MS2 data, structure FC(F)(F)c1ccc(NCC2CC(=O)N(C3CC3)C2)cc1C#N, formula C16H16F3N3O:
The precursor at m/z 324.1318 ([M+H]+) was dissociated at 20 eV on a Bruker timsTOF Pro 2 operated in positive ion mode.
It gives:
247.068 999
324.132 705
72.082 476
304.126 403
284.120 320
264.113 99
221.089 61
241.096 60
267.074 60
138.092 54
287.099 47
227.062 45
215.062 42
199.048 32
233.053 31
201.083 20
